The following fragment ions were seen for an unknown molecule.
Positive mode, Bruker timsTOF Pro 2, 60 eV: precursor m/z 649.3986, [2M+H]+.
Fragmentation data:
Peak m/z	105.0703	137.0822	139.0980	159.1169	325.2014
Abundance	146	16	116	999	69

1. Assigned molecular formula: C19H24N4O
2. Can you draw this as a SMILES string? C1CCCC1(C(=O)N1CCC(c2nnc[nH]2)C1)c1cccc(C)c1
3. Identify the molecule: 3-{1-[1-(3-methylphenyl)cyclopentanecarbonyl]pyrrolidin-3-yl}-4H-1,2,4-triazole
